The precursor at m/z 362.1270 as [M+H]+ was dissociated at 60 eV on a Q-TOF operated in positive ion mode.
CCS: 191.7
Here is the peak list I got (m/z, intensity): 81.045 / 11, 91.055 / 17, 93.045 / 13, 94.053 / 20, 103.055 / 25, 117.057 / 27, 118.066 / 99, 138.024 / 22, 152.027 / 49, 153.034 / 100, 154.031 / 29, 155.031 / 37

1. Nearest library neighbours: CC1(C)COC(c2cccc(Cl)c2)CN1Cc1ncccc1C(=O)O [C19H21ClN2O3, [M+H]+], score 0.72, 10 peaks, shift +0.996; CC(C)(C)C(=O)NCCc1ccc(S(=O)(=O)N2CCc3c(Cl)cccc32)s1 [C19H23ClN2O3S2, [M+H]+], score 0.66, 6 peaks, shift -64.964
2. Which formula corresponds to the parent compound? C18H20ClN3O3
3. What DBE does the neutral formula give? 10
4. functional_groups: carboxylic acid; tertiary amine; benzene ring; morpholine; aryl chloride
5. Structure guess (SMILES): C1OC(c2cccc(Cl)c2)CN(Cc2cnc(C(=O)O)cn2)C1(C)C
